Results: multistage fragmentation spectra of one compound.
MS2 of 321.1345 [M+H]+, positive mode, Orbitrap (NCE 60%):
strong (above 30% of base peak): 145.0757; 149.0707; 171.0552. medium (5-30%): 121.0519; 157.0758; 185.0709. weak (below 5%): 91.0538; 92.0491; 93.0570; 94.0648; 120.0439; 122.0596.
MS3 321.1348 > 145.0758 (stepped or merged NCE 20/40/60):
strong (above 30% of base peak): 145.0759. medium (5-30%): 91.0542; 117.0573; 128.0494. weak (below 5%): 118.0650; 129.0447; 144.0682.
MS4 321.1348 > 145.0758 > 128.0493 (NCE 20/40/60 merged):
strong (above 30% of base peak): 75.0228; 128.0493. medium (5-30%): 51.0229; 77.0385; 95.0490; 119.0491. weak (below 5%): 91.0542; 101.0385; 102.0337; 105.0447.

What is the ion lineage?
C18H17N4O2+ -(C9H8N2O2)-> C9H9N2+ -(H3N)-> C9H6N+
1. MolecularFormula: C18H16N4O2
2. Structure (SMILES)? O=C(Cn1nc(C2CC2)ccc1=O)Nc1cccc2ncccc12
